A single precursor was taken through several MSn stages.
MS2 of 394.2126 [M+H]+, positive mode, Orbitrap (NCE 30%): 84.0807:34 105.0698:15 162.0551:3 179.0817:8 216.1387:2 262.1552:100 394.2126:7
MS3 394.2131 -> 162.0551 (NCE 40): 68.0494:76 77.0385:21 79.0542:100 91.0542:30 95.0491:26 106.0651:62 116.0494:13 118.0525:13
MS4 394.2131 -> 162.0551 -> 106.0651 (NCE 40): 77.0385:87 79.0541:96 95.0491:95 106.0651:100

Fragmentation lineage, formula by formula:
C23H28N3O3+ -(C14H20N2O)-> C9H8NO2+ -(C2O2)-> C7H8N+
{"formula": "C23H27N3O3", "smiles": "N1(C(=O)CCc2ccccc2)CCC(NC(=O)c2cc(C3CC3)[nH]c(=O)c2)CC1"}
